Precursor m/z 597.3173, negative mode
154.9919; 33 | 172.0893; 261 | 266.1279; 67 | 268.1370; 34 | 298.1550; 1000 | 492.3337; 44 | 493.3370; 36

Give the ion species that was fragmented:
[2M-H]-
Neutral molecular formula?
C17H21N3O2
Elemental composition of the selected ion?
C34H41N6O4-
What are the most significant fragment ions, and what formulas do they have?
298.1550 C17H20N3O2-; 172.0893 C10H10N3-
SMILES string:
COC1(CC(=O)N2CC(c3nc4ccccc4[nH]3)C2)CCC1
Assigned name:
1-[3-(1H-1,3-benzodiazol-2-yl)azetidin-1-yl]-2-(1-methoxycyclobutyl)ethan-1-one
Instrument:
Bruker timsTOF Pro 2
Energy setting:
40 eV
Collision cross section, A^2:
266.9
